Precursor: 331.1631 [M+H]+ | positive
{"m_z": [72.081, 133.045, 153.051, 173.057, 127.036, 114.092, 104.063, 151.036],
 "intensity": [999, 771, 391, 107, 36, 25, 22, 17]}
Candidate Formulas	C16H21F3N2O2 (+0.9 ppm), C16H24F2N2OS (-5.8 ppm), C13H25F3N2O2S (-9.3 ppm), C15H23FN2O5 (-9.9 ppm); 46 CHNOPSFCl formulas within 10 ppm
Formula	C16H21F3N2O2
Fragments	173.057 C9H8F3+, 153.051 C9H7F2+, 133.045 C9H6F+, 127.036 C7H5F2+, 72.081 C4H10N+
Groups	amide, benzene ring, trifluoromethyl
Smiles	CC(=O)NC(C(=O)NCCc1ccc(C(F)(F)F)cc1)C(C)C
Instrument	Bruker timsTOF Pro 2
Collision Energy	60 eV
Ccs	171.0
